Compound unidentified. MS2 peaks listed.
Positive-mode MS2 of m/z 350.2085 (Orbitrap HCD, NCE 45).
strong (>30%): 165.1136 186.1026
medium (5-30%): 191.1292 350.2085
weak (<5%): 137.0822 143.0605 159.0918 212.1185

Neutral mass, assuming [M+H]+: 350.2085 - 1.0073 = 349.2012 Da.
Against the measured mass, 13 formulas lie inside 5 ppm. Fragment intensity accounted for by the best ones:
C19H23N7 -0.8 ppm, 100%
C11H27N9O2S +1.1 ppm, 44%
C18H27N3O4 +3.1 ppm, 49%
C16H24FN7O -4.0 ppm, 100%
C18H27F4NO -4.7 ppm, 48%
Result: C19H23N7 (-0.8 ppm, RDBE 12). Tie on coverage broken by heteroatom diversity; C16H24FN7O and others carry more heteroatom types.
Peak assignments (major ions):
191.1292 C10H15N4+, loss of C9H9N3
186.1026 C11H12N3+, loss of C8H12N4
165.1136 C8H13N4+, loss of C11H11N3
143.0605 C9H7N2+, loss of C10H17N5
137.0822 C6H9N4+, loss of C13H15N3
Which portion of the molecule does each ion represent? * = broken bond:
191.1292 *CCN(CC*)c1nccc(NCC)n1
143.0605 *c1nc2ccccc2nc1C
137.0822 *N(*)c1nccc(NCC)n1
The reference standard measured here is N-ethyl-2-[4-(3-methylquinoxalin-2-yl)piperazin-1-yl]pyrimidin-4-amine, C19H23N7, Cc1nc2ccccc2nc1N1CCN(c2nccc(NCC)n2)CC1.
